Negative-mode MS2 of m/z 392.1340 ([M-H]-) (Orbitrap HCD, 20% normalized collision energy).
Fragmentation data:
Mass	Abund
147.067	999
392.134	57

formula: C18H18F3N5O2
precursor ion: C18H17F3N5O2-
fragments: 147.067 C7H7N4-
smiles: Cc1cc2nccc(NC(=O)NCc3ccc(COCC(F)(F)F)cc3)n2n1
